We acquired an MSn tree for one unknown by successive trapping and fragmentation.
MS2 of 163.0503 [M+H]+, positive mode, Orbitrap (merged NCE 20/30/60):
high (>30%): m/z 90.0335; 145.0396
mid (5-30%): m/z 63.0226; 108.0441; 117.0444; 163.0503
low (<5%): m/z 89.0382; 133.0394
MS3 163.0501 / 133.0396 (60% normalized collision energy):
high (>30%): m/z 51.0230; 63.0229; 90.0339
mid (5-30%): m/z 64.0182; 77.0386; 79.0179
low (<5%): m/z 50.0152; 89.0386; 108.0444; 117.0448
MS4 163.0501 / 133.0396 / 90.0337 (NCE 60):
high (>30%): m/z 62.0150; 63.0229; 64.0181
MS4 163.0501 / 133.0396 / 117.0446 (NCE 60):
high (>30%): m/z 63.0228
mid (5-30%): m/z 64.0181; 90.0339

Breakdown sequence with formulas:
C8H7N2O2+, minus CH2O gives C7H5N2O+, minus CHNO gives C6H4N+
C8H7N2O2+, minus CH2O gives C7H5N2O+, minus O gives C7H5N2+
Neutral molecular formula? C8H6N2O2
Proper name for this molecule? pyrrolo[1,2-b]pyridazine-7-carboxylic acid
Predicted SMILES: O=C(O)c1ccc2cccnn12
